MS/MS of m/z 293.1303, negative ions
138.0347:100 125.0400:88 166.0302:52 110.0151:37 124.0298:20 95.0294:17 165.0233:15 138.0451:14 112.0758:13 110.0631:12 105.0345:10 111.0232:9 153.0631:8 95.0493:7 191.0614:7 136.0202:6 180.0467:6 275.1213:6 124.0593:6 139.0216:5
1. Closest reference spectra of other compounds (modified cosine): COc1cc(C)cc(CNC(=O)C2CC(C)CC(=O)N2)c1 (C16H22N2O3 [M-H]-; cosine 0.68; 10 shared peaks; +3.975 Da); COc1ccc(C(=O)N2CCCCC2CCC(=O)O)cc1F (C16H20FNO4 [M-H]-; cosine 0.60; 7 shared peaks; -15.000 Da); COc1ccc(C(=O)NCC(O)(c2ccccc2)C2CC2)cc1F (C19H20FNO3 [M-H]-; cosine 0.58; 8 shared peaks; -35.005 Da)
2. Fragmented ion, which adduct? [M-H]-
3. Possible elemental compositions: C15H19FN2O3 (-1.3 ppm), C10H20ClFN6O (+1.6 ppm), C18H18N2O2 (+2.5 ppm), C13H16F2N6 (-9.8 ppm); 24 CHNOPSFCl formulas within 10 ppm
4. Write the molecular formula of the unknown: C15H19FN2O3
5. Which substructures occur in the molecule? amide, lactam, methoxy, benzene ring, aryl fluoride
6. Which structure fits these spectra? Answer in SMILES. COc1cc(F)cc(CNC(=O)C2CC(C)CC(=O)N2)c1
7. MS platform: Bruker timsTOF Pro 2
8. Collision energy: 40 eV
9. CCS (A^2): 171.5
